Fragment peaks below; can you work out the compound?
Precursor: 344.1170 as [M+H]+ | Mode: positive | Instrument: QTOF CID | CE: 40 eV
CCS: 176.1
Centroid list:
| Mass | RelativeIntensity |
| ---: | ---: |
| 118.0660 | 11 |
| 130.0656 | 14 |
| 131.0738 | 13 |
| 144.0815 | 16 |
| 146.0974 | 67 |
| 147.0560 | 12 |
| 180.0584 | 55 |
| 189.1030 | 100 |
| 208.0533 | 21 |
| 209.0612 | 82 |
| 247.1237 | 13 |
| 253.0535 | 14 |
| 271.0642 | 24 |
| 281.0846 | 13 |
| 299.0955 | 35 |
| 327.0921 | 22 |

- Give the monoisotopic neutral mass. 343.1088
- Composition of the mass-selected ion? C18H19ClN3O2+
- MS2 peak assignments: 189.1030 C11H13N2O+; 180.0584 C10H11ClN+; 146.0974 C10H12N+
- Any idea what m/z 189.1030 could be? C11H13N2O+
- m/z 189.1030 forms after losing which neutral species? C7H6ClNO
- Which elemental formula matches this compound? C18H18ClN3O2
- Equivalents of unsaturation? 11
- Functional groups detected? amide, lactam, aniline nitrogen, benzene ring, aryl chloride
- Molecule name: 3-{[1-(2-chlorophenyl)-2-oxopiperidin-3-yl]amino}benzamide
- Elucidated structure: c1cccc(N2CCCC(Nc3cccc(C(N)=O)c3)C2=O)c1Cl
